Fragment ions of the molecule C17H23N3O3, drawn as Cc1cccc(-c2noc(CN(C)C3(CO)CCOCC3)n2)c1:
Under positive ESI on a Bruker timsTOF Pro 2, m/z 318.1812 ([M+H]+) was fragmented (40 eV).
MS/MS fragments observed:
133.077 100 C8H9N2+
158.119 74 C8H16NO2+
97.065 66 C6H9O+
161.072 40 C9H9N2O+
91.055 24 C7H7+
114.092 22 C6H12NO+
145.077 17 C9H9N2+
118.065 13
Collision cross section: 181.7
